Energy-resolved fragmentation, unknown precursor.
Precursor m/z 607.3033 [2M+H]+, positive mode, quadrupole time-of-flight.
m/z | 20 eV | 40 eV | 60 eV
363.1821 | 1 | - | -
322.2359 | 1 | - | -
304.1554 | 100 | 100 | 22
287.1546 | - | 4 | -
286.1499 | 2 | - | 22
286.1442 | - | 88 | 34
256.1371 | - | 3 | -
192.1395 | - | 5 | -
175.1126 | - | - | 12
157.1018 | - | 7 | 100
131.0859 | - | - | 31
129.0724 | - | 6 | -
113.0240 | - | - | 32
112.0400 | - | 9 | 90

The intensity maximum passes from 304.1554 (C17H22NO4+) at low energy to 157.1018 (C12H13+) at high energy.
Identify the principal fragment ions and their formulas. 304.1554 C17H22NO4+, 286.1442 C17H20NO3+, 175.1126 C12H15O+, 157.1018 C12H13+, 131.0859 C10H11+, 113.0240 C5H5O3+, 112.0400 C5H6NO2+. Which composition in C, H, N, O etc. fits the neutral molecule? C17H21NO4. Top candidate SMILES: O1CCC(CNC(=O)C2CC2C(=O)O)(c2ccccc2)CC1.
